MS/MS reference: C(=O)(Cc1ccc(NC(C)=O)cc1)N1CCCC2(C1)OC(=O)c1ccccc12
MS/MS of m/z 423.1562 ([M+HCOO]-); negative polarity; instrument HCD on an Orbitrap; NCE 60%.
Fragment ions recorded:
377.150: 8
333.160: 5
202.087: 41
174.055: 36
172.076: 3
164.071: 2
158.097: 87
148.076: 14
147.068: 16
146.060: 2
131.037: 2
44.998: 100
41.998: 2
